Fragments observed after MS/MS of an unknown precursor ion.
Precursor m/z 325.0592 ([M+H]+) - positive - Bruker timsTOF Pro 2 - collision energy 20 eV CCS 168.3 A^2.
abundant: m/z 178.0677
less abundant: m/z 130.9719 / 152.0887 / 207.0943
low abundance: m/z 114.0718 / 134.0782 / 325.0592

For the [M+H]+ case the neutral comes to 325.0592 - 1.0073 = 324.0519 Da.
Searched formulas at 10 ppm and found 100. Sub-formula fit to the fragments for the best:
C8H16F3N2O4PS -0.4 ppm, 100%
C9H16ClF3N2O3S -0.9 ppm, 100%
C10H14F2N4O2S2 -2.2 ppm, 100%
C12H15ClF2N2O2S +2.6 ppm, 100%
Both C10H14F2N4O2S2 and C12H15ClF2N2O2S rationalize the MS/MS pattern to the same extent, and the correct formula is C12H15ClF2N2O2S (+2.6 ppm, RDBE 5).
MS2 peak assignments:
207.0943 C8H13F2N2O2+, loss of C4H3ClS
178.0677 C7H10F2NO2+, loss of C5H6ClNS
152.0887 C6H12F2NO+, loss of C6H4ClNOS
Fragments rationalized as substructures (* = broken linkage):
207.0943 *CNC(=O)N1CCC(F)(F)C(CO)C1
178.0677 *C(=O)N1CCC(F)(F)C(CO)C1
152.0887 *N1CCC(F)(F)C(CO)C1
Answer: N-[(5-chlorothiophen-2-yl)methyl]-4,4-difluoro-3-(hydroxymethyl)piperidine-1-carboxamide; C12H15ClF2N2O2S; O=C(NCc1ccc(Cl)s1)N1CCC(F)(F)C(CO)C1
